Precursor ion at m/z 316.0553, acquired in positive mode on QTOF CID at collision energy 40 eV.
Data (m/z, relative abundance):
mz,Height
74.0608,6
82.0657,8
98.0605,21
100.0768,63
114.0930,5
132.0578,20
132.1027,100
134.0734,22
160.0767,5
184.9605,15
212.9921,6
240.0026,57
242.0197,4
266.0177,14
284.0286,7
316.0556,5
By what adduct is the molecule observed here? [M+H]+
What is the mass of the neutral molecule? 315.0470
Precursor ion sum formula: C13H19BrNO3+
What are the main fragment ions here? 266.0177 C12H13BrNO+, 240.0026 C10H11BrNO+, 184.9605 C7H6BrO+, 134.0734 C9H10O+, 132.1027 C6H14NO2+, 132.0578 C9H8O+, 100.0768 C5H10NO+, 98.0605 C5H8NO+
The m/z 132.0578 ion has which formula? C9H8O+
Name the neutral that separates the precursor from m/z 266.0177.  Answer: CH6O2
Anyone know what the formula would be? C13H18BrNO3
How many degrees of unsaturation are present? 5
Which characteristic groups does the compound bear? alcohol, methoxy, tertiary amine, benzene ring, aryl bromide
Candidate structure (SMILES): COCC(O)CN1CCOc2ccc(Br)cc2C1
